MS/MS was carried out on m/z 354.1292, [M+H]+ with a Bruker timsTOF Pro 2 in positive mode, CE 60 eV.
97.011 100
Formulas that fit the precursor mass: C13H21F2N3O4S (-0.5 ppm), C10H20ClN7O5 (+1.4 ppm), C16H20FN3O3S (+2.8 ppm), C10H22F3N3O5S (-3.7 ppm), C13H24NO8P (-5.7 ppm); 80 CHNOPSFCl formulas within 10 ppm. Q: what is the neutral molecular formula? C16H20FN3O3S. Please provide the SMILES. C1(F)CC(CN(C)C(=O)c2cc(OC)no2)N(Cc2cccs2)C1.
